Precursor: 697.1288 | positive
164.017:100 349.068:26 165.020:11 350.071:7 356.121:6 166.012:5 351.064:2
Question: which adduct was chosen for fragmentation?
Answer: [2M+H]+
Question: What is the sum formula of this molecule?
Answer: C16H16N2O3S2
Question: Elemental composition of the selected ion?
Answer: C32H33N4O6S4+
Question: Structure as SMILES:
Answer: O=S(C)(=O)c1ccc(NCc2ncc(-c3cccs3)o2)c(C)c1
Question: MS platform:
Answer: Bruker timsTOF Pro 2
Question: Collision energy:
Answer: 20 eV
Question: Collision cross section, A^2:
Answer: 258.2
